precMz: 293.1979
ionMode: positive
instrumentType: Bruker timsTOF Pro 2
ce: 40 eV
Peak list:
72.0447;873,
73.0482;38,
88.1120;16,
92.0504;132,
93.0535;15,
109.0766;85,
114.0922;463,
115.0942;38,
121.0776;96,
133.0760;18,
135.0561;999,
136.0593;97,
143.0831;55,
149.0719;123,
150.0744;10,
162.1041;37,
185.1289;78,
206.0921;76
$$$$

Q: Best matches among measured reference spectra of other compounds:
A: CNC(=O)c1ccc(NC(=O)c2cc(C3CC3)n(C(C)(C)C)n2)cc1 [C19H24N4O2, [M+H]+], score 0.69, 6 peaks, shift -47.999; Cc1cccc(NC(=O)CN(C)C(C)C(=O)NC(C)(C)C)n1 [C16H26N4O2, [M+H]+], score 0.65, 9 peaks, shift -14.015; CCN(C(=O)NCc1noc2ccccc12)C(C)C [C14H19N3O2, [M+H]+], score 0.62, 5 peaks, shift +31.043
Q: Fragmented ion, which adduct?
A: [M+H]+
Q: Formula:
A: C15H24N4O2
Q: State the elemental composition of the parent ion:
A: C15H25N4O2+
Q: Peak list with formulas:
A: 135.0561 C7H7N2O+, 114.0922 C6H12NO+, 72.0447 C3H6NO+
Q: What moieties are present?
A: amide; urea; pyridine
Q: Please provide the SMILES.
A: CCN(C(=O)N(C)CC(=O)Nc1cccc(C)n1)C(C)C
Q: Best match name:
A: 2-{[ethyl(propan-2-yl)carbamoyl](methyl)amino}-N-(6-methylpyridin-2-yl)acetamide
